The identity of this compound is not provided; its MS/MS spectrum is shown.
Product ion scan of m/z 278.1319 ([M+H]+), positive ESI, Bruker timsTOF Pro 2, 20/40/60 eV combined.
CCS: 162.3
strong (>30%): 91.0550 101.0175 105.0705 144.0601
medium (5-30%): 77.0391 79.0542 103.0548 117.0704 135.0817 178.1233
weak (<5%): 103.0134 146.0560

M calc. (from [M+H]+): 278.1319 - 1.0073 = 277.1246 Da
formula_candidates=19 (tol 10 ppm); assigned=C14H19N3OS; error=-0.9 ppm; rdbe=7
Product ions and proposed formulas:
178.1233 C11H16NO+, loss of C3H4N2S
144.0601 C5H10N3S+, loss of C9H10O
135.0817 C9H11O+, loss of C5H9N3S
117.0704 C9H9+, loss of C5H11N3OS
105.0705 C8H9+, loss of C6H11N3OS
101.0175 C3H5N2S+, loss of C11H15NO
91.0550 C7H7+, loss of C7H13N3OS; benzyl/tropylium
Q: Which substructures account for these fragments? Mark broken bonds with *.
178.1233 *CN(C)C(CCO)c1ccccc1
144.0601 *N(C)Cc1nnc(C)s1
135.0817 *C(CCO)c1ccccc1
117.0704 *CCC(*)c1ccccc1
The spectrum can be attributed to 3-{methyl[(5-methyl-1,3,4-thiadiazol-2-yl)methyl]amino}-3-phenylpropan-1-ol, C14H19N3OS, Cc1nnc(CN(C)C(CCO)c2ccccc2)s1.
